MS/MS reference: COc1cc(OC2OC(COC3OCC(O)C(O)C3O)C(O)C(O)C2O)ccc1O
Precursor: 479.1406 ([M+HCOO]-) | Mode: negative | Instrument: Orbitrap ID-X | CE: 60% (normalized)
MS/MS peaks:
59.014 100 C2H3O2-
71.014 80 C3H3O2-
124.016 38 C6H4O3-
89.024 25 C3H5O3-
85.029 16 C4H5O2-
139.040 16 C7H7O3-
125.024 15 C6H5O3-
97.029 13 C5H5O2-
101.024 13 C4H5O3-
73.029 12 C3H5O2-
69.034 10 C4H5O-
44.998 7 CHO2-
